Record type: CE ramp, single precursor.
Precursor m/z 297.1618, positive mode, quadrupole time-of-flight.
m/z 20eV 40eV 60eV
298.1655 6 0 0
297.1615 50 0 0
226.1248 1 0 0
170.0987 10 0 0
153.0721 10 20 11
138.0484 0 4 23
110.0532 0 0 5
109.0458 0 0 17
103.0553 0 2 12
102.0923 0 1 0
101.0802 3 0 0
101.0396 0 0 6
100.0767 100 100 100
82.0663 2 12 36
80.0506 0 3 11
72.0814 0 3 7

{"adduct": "[M+H]+", "fragments": "153.0721 C9H10FO+; 138.0484 C8H7FO+; 109.0458 C7H6F+; 100.0767 C5H10NO+; 82.0663 C5H8N+", "formula": "C15H21FN2O3", "smiles": "Fc1cc(CCNC(=O)C2NCCOC2C)ccc1OC", "name": "(2R,3S)-N-[2-(3-fluoro-4-methoxyphenyl)ethyl]-2-methylmorpholine-3-carboxamide"}
